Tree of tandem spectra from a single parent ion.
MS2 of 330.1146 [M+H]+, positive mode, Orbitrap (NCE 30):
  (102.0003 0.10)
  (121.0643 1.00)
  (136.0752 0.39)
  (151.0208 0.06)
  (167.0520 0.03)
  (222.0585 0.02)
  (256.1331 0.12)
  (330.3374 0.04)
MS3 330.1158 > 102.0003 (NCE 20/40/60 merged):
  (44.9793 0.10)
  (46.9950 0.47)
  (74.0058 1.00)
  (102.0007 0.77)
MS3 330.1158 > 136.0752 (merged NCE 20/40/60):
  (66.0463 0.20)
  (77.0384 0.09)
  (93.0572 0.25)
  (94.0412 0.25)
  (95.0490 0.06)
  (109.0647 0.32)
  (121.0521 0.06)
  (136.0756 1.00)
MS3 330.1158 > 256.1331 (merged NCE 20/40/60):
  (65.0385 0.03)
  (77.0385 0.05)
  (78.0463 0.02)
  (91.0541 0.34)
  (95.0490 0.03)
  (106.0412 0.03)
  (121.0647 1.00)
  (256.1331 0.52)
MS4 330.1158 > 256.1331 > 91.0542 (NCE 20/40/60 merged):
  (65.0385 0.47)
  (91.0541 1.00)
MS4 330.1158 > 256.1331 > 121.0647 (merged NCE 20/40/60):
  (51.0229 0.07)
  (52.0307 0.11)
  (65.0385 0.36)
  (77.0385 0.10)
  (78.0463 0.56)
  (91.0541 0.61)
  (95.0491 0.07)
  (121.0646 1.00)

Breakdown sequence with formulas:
C18H20NO3S+ -(C15H16O2)-> C3H4NOS+
C18H20NO3S+ -(C10H10O2S)-> C8H10NO+
C18H20NO3S+ -(C2H2OS)-> C16H18NO2+ -(C9H11NO2)-> C7H7+
C18H20NO3S+ -(C2H2OS)-> C16H18NO2+ -(C8H9NO)-> C8H9O+
Q: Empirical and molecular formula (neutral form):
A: C18H19NO3S
Q: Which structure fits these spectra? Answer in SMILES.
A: COc1ccc(C2SCC(=O)N2Cc2cccc(OC)c2)cc1
